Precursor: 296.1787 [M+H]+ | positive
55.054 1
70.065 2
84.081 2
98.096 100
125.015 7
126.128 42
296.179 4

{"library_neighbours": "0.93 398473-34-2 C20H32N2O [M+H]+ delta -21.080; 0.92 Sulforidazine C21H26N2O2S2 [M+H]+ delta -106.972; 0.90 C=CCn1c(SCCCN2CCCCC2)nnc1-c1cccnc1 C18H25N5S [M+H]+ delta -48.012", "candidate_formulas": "C14H27ClFNO2 (0.0 ppm), C12H23F2N3O3 (+2.3 ppm), C17H26ClNO (+3.8 ppm); 7 CHNOPSFCl formulas within 5 ppm", "formula": "C17H26ClNO", "fragments": "126.128 C8H16N+, 125.015 C7H6Cl+, 98.096 C6H12N+", "class": "Benzenoids > Benzene and substituted derivatives > Halobenzenes", "smiles": "Clc1ccc(CCCOCCCN2CCCCC2)cc1", "name": "Pitolisant", "instrument": "Orbitrap ID-X", "collision_energy": "NCE 45%"}
